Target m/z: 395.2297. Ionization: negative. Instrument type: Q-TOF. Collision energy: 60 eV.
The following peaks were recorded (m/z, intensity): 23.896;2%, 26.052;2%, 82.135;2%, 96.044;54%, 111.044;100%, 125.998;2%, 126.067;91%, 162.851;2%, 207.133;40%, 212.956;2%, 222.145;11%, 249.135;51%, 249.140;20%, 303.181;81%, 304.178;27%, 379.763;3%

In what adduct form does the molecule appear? [M+HCOO]-. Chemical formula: C18H30N4O3. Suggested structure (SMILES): C1(Cc2nn(C)c(=O)n2C)CCCCC1NC(=O)C1CC(OCC)C1.
